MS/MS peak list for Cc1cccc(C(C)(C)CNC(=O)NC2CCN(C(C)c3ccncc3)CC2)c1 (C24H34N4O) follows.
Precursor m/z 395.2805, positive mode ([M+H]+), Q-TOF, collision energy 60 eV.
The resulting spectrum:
**+++, over 30%** 106.0658 [C7H8N+]
**++, 5 to 30%** 105.0705, 84.0814 [C5H10N+], 77.0395 [C6H5+], 80.0503 [C5H6N+]
**+, up to 5%** 78.0347 [C5H4N+], 79.0549 [C6H7+], 189.1396 [C12H17N2+], 153.1032 [C8H13N2O+]
CCS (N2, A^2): 199.7
